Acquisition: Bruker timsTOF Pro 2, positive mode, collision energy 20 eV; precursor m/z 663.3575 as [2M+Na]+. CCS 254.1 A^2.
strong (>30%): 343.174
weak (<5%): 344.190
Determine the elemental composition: C16H24N4O3.
